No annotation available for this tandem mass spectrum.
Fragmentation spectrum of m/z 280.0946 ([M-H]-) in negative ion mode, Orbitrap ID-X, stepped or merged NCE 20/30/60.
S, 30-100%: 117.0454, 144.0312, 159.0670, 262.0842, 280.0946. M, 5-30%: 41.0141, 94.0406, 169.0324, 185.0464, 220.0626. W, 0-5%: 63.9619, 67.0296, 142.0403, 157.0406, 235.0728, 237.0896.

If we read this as [M-H]-, the neutral should be 280.0946 + 1.0073 = 281.1019 Da.
5 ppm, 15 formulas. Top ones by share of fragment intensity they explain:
C9H16FN3O6 -1.6 ppm, 63%
C13H11N7O -2.2 ppm, 95%
C10H20FN3OS2 -4.6 ppm, 63%
Chosen: C13H11N7O. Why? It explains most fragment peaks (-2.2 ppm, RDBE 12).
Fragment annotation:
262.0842 C13H8N7-, loss of water (H2O)
237.0896 C12H9N6-, loss of isocyanic acid (CHNO)
185.0464 C9H5N4O-, loss of C4H5N3
159.0670 C8H7N4-, loss of C5H3N3O
94.0406 C4H4N3-, loss of C9H6N4O
Cleaved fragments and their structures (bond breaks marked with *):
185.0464 *C(=O)Nc1ccccc1-c1ncn[nH]1
159.0670 *Nc1ccccc1-c1ncn[nH]1
94.0406 *c1nccnc1N
Everything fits Nc1nccnc1C(=O)Nc1ccccc1-c1ncn[nH]1, a C13H11N7O molecule.
